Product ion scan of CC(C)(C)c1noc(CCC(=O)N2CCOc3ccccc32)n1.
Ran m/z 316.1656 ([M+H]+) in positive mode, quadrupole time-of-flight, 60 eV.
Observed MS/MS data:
Strong, >30%: 106.066 [C7H8N+] 120.045 [C7H6NO+] 134.061 [C8H8NO+] 136.076 [C8H10NO+] 148.076 [C9H10NO+]
Medium, 5-30%: 79.055 [C6H7+] 91.055 [C7H7+] 172.076 [C11H10NO+]
CCS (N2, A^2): 178.2
